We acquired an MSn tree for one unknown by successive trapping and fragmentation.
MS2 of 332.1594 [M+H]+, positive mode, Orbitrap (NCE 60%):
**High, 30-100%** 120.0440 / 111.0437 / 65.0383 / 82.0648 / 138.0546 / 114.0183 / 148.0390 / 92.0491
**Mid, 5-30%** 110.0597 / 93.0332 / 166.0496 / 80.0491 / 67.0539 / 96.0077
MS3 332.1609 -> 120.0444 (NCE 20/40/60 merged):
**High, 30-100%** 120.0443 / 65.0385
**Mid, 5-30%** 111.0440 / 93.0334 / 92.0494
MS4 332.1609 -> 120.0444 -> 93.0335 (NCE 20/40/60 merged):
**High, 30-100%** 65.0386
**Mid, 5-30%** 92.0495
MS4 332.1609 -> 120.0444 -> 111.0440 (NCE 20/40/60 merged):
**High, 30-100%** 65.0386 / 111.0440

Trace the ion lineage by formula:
C17H22N3O4+ -(C10H16N2O3)-> C7H6NO+ -(CHN)-> C6H5O+
Top-ranked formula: C17H21N3O4
Which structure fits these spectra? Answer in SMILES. CC(C)Oc1cc(CNC(=O)c2ncoc2C2CCCO2)ccn1
Compound: 5-(oxolan-2-yl)-N-{[2-(propan-2-yloxy)pyridin-4-yl]methyl}-1,3-oxazole-4-carboxamide
